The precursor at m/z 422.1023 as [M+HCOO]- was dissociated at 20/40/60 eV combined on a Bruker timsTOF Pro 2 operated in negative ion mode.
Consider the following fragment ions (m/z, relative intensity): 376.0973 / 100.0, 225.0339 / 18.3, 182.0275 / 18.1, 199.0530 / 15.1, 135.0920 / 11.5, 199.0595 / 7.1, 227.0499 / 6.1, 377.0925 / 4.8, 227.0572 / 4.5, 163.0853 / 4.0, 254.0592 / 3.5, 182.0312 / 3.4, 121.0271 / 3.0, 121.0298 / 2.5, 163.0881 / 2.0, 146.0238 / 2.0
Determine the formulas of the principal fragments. 376.0973 C17H18N3O5S-, 225.0339 C9H9N2O3S-, 182.0275 C8H8NO2S-. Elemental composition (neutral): C17H19N3O5S. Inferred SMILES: CC(NC(=O)NCc1ccc2c(c1)OCO2)c1cccc(S(N)(=O)=O)c1.
